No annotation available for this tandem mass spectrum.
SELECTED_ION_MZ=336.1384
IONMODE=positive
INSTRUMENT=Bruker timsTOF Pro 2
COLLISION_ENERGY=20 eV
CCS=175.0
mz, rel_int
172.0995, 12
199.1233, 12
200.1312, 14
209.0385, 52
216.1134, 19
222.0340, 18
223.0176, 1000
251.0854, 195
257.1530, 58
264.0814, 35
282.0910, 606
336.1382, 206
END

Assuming [M+H]+, what neutral mass results? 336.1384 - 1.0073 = 335.1311 Da.
There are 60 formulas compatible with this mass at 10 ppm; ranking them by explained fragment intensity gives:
C16H21N3O3S +2.3 ppm, 100%
C14H26NO4PS -2.7 ppm, 100%
C15H26ClNO3S -3.2 ppm, 100%
Result: C16H21N3O3S (+2.3 ppm, RDBE 8). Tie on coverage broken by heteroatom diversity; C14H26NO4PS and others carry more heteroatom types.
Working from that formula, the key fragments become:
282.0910 C12H16N3O3S+, loss of C4H6
264.0814 C12H14N3O2S+, loss of C4H8O
257.1530 C15H19N3O+, loss of CH3O2S
223.0176 C9H7N2O3S+, loss of C7H15N
Substructure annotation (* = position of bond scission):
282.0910 *N(CCC)C(=O)c1nc(S(C)(=O)=O)n2ccccc12
257.1530 *c1nc(C(=O)N(CCC)CC2CC2)c2ccccn12
223.0176 *C(=O)c1nc(S(C)(=O)=O)n2ccccc12
Answer: C16H21N3O3S, C1(CN(CCC)C(=O)c2nc(S(C)(=O)=O)n3ccccc23)CC1
